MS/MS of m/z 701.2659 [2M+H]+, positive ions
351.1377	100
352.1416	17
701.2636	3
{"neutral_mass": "350.1300", "formula": "C17H22N2O4S", "smiles": "s1cccc1C(CC(=O)O)NC(=O)C1CC(=O)N(C2CCCC2)C1", "instrument": "Bruker timsTOF Pro 2", "collision_energy": "20 eV", "ccs": "263.8"}
